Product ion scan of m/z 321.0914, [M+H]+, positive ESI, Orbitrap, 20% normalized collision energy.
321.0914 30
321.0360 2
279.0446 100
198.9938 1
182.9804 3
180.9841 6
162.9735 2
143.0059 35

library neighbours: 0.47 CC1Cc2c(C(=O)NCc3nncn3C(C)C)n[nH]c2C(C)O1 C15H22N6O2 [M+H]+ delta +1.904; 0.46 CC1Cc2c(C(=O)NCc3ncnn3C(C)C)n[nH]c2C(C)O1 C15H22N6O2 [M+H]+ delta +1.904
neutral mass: 320.0840
candidate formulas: C15H14ClFN4O (+0.3 ppm), C15H13F5O2 (+1.7 ppm), C13H10F2N6O2 (+2.5 ppm); 39 CHNOPSFCl formulas within 5 ppm
formula: C15H14ClFN4O
smiles: CC(C)n1ncc2c(=O)n(Cc3cccc(Cl)c3F)cnc21
